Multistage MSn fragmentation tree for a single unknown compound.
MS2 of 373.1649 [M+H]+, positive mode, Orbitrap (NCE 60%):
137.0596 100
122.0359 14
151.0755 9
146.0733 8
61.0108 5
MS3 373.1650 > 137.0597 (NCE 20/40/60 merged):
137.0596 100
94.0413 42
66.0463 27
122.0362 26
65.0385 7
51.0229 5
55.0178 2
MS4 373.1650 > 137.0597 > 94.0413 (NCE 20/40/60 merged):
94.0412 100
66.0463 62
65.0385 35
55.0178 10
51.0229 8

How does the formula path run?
C21H25O6+ -(C13H16O4)-> C8H9O2+ -(C2H3O)-> C6H6O+
{"formula": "C21H24O6", "class": "Tetrahydrofuran lignans", "np_class": "Shikimates and Phenylpropanoids > Lignans > Dibenzylbutyrolactone lignans", "name": "Arctigenin", "smiles": "COc1cc(CC2C(=O)OCC2Cc2ccc(OC)c(OC)c2)ccc1O"}
